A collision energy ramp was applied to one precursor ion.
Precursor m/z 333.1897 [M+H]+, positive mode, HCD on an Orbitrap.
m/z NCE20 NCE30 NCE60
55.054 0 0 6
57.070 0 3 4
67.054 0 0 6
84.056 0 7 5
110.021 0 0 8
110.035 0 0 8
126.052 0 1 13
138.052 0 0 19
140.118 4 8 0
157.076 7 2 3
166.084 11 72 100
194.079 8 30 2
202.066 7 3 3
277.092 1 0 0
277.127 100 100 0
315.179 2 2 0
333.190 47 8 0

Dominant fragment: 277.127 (C11H16F3N4O+) at low energy, 166.084 (C7H11F3N+) at high energy.
Annotated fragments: 277.127 C11H16F3N4O+; 194.079 C8H11F3NO+; 166.084 C7H11F3N+; 138.052 C5H7F3N+; 126.052 C4H7F3N+. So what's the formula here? C15H23F3N4O. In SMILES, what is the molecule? CC(C)(C)n1cc(NC(=O)C2CCCN(CC(F)(F)F)C2)cn1.
